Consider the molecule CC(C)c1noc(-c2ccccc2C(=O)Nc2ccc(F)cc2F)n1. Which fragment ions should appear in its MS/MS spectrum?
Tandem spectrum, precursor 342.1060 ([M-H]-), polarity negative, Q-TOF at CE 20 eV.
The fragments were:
ProductMz;rel_int;label
254.0496;1.00;
342.1055;0.64;C18H14F2N3O2-
255.0581;0.09;
322.0996;0.09;C18H13FN3O2-
226.0546;0.07;
253.0428;0.04;
CCS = 178.5
